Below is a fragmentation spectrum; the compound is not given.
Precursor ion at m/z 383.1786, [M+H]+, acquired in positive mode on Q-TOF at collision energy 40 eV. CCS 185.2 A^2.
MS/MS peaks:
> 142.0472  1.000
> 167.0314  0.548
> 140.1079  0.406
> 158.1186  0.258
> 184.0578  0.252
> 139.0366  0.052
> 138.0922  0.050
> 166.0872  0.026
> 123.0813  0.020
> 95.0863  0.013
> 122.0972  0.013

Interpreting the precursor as [M+H]+ gives M = 383.1786 - 1.0073, i.e. 382.1713 Da.
Q: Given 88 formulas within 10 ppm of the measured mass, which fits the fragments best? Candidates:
C14H22N8O5 0.0 ppm, 100%
C16H25F3N2O5 -0.6 ppm, 100%
C19H24F2N2O4 +2.4 ppm, 100%
C15H29ClFN4O2P +3.3 ppm, 100%
Product-ion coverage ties C19H24F2N2O4 with C14H22N8O5; formula assigned as C19H24F2N2O4 (+2.4 ppm, RDBE 8).
Given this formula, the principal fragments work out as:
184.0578 C9H8F2NO+, loss of C10H17NO3
167.0314 C9H5F2O+, loss of C10H20N2O3
158.1186 C8H16NO2+, loss of C11H9F2NO2
142.0472 C7H6F2N+, loss of C12H19NO4
140.1079 C8H14NO+, loss of C11H11F2NO3
139.0366 C8H5F2+, loss of C11H20N2O4
Structure: CC(=O)NC(CC(=O)N1CCCCC1CCC(=O)O)c1c(F)cccc1F (C19H24F2N2O4).
